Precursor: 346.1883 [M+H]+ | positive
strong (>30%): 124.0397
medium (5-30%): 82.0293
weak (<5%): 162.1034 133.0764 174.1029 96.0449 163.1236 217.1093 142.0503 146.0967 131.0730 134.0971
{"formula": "C17H23N5O3", "fragments": "162.1034 C9H12N3+, 124.0397 C6H6NO2+, 82.0293 C4H4NO+", "smiles": "COCc1n[nH]c(C2CN(C(=O)c3nc(C)oc3C)CC2C2CC2)n1", "instrument": "Bruker timsTOF Pro 2", "collision_energy": "40 eV", "ccs": "182.0"}
